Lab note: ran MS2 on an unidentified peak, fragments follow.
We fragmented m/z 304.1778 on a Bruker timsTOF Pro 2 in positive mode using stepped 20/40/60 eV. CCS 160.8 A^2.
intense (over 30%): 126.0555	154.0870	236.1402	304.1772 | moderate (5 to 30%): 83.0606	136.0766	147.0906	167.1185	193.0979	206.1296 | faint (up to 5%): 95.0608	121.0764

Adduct [M+H]+ -> M = 304.1778 - 1.0073 = 303.1705 Da
Mass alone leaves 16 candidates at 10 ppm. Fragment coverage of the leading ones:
C13H26N3O3P -2.2 ppm, 54%
C14H26ClN3O2 -2.7 ppm, 53%
C15H21N5O2 +3.3 ppm, 95%
Fragment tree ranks C15H21N5O2 first (+3.3 ppm, RDBE 8).
What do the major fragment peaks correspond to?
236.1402 C12H18N3O2+, loss of C3H4N2
206.1296 C11H16N3O+, loss of C4H6N2O
193.0979 C10H13N2O2+, loss of C5H9N3
167.1185 C9H15N2O+, loss of C6H7N3O
154.0870 C8H12NO2+, loss of C7H10N4
147.0906 C9H11N2+, loss of C6H11N3O2
136.0766 C8H10NO+, loss of C7H12N4O
126.0555 C6H8NO2+, loss of C9H14N4
83.0606 C4H7N2+, loss of C11H15N3O2
Fragments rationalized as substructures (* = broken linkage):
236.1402 *CCNC(=O)C1CCCOC1c1nccn1C
193.0979 *C(=O)C1CCCOC1c1nccn1C
167.1185 *C1CCCOC1c1nccn1C
154.0870 *CCNC(=O)C1CCCOC1*
Pretty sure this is Cn1ccnc1C1OCCCC1C(=O)NCCn1ccnc1 - formula checks out as C15H21N5O2.
